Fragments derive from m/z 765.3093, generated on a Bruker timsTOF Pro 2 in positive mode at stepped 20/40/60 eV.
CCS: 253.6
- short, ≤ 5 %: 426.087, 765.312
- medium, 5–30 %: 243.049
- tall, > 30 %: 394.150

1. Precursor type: [2M+Na]+
2. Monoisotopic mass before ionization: 371.1594
3. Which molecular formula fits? C18H21N5O4
4. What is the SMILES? O=C(O)C1CC2CCCCC2N1C(=O)CCc1nc(-c2ncccn2)no1
